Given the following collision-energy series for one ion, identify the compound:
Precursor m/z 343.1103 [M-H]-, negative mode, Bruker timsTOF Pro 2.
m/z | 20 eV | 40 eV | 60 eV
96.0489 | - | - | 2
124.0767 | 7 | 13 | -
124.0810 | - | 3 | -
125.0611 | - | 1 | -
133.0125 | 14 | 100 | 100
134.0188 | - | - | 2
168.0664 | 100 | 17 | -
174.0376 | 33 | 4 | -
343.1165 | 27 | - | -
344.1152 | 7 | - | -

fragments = 174.0376 C10H8NS-, 168.0664 C8H10NO3-, 124.0767 C7H10NO-
formula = C18H20N2O3S
smiles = Cc1nc(-c2ccccc2)c(C(=O)NC2CCC(C(=O)O)CC2)s1
